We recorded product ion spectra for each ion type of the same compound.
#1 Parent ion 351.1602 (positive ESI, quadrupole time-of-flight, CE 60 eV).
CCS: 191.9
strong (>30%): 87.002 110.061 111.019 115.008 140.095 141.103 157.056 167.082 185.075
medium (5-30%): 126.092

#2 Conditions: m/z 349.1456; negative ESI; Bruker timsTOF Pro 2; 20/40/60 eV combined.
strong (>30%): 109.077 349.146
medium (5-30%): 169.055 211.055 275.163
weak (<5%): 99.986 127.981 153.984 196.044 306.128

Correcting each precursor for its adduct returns 350.1529 from 351.1602 as [M+H]+, 350.1529 from 349.1456 as [M-H]-.
Formula: C15H22N6O2S
Fragments: from the [M+H]+ precursor, 185.075 C8H13N2OS+, 167.082 C8H11N2O2+, 141.103 C7H13N2O+, 115.008 C2H3N4S+, 110.061 C6H8NO+
Smiles: CC(C)(C)c1cc(NC(=O)CSc2nnnn2C2CCCC2)on1
